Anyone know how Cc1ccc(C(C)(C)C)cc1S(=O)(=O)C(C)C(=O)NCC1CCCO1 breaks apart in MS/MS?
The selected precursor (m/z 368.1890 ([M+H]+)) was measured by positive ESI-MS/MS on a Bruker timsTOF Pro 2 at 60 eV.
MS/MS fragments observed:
84.057 | 49 = C5H8O+,
85.065 | 22 = C5H9O+,
91.055 | 35 = C7H7+,
105.070 | 65,
107.086 | 16,
117.070 | 49,
119.086 | 100,
126.092 | 17 = C7H12NO+,
132.094 | 73 = C10H12+,
145.101 | 14 = C11H13+,
147.117 | 95 = C11H15+,
175.114 | 21
CCS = 191.8
